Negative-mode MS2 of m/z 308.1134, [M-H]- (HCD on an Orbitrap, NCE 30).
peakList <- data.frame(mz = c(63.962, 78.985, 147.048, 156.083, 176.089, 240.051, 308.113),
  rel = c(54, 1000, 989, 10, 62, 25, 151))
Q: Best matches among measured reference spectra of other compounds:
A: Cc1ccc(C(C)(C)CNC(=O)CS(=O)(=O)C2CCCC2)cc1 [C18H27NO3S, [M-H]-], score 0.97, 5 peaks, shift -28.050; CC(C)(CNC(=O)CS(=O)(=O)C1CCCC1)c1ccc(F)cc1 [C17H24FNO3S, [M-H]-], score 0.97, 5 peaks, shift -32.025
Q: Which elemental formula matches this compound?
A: C13H21F2NO3S
Q: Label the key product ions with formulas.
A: 176.089 C8H12F2NO-; 147.048 C6H11O2S-; 78.985 CH3O2S-
Q: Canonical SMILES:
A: O=C(CS(=O)(=O)C1CCCC1)NC1CCC(F)(F)CC1
Q: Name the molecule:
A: 2-(cyclopentanesulfonyl)-N-(4,4-difluorocyclohexyl)acetamide
